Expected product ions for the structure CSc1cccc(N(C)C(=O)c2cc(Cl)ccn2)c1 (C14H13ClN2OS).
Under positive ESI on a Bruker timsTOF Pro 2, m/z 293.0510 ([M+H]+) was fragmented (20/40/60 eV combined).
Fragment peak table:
[75.0111, 2](C5HN+) [76.0188, 13](C5H2N+) [111.9954, 100](C5H3ClN+) [120.0811, 2] [130.0059, 4] [139.9902, 22](C6H3ClNO+) [231.0326, 3](C12H8ClN2O+) [246.0560, 18](C13H11ClN2O+) [293.0516, 30](C14H14ClN2OS+)
